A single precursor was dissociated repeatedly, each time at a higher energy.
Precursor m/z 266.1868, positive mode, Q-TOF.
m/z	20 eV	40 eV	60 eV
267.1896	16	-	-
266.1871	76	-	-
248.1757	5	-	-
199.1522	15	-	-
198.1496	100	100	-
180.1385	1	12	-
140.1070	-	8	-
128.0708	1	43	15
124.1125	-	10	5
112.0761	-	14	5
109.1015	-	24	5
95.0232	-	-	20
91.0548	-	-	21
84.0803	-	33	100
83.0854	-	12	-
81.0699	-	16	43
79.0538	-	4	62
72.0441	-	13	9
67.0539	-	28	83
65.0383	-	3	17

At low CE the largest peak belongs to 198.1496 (C11H20NO2+); by high CE, 84.0803 (C5H10N+) is largest.
{"adduct": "[M+H]+", "fragments": "198.1496 C11H20NO2+, 180.1385 C11H18NO+, 128.0708 C6H10NO2+, 112.0761 C6H10NO+, 109.1015 C8H13+, 84.0803 C5H10N+, 83.0854 C6H11+, 81.0699 C6H9+", "formula": "C14H23N3O2", "smiles": "CC(O)CC1CCCCN1C(=O)CCn1ccnc1"}
